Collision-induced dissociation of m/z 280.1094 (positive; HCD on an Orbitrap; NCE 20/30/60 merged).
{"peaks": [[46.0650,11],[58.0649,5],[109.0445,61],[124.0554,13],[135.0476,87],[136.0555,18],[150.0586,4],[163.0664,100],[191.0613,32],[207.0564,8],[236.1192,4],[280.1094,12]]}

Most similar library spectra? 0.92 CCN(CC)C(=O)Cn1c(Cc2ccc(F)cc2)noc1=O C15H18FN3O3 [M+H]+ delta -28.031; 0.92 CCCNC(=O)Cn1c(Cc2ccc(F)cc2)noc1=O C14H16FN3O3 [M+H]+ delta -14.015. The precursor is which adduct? [M+H]+. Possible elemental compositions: C13H14FN3O3 (+0.7 ppm), C10H19Cl2N5 (+1.3 ppm), C16H13N3O2 (+4.8 ppm); 14 CHNOPSFCl formulas within 5 ppm. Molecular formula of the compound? C13H14FN3O3. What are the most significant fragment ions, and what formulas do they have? 191.0613 C10H8FN2O+, 163.0664 C9H8FN2+, 109.0445 C7H6F+. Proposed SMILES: CN(C)C(=O)Cn1c(Cc2ccc(F)cc2)noc1=O.
